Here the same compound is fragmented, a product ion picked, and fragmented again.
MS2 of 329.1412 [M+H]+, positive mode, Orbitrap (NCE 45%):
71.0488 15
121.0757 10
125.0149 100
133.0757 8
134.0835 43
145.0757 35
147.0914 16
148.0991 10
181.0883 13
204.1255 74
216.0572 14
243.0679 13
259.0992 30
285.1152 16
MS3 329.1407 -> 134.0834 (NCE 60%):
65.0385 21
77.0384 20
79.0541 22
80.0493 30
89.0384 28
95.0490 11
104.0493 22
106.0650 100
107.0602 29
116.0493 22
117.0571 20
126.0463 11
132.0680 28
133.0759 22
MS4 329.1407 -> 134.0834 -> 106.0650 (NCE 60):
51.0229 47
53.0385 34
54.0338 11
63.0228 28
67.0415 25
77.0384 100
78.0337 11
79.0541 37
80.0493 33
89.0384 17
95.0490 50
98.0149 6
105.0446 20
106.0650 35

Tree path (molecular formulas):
C19H22ClN2O+ -(C11H12ClO)-> C8H10N2+ -(CH2N)-> C7H8N+
formula: C19H21ClN2O
smiles: CC1CCN(c2cc(N)cc(C(=O)c3ccc(Cl)cc3)c2)CC1
